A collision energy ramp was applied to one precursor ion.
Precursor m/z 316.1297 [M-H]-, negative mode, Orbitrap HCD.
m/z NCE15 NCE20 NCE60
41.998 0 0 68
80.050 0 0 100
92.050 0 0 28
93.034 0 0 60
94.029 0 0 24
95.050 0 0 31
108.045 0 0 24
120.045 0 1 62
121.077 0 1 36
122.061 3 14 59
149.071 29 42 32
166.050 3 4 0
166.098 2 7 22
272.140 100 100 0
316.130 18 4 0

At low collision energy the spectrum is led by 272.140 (C15H18N3O2-); at high energy, 80.050 (C5H6N-) takes over.
Q: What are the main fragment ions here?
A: 272.140 C15H18N3O2-; 166.098 C8H12N3O-; 149.071 C8H9N2O-; 122.061 C7H8NO-; 121.077 C7H9N2-; 120.045 C7H6NO-; 108.045 C6H6NO-; 95.050 C6H7O-
Q: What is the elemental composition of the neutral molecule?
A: C16H19N3O4
Q: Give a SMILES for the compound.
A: C(Cc1cn(C)nc1C)C(=O)N1CCc2occc2C1C(=O)O
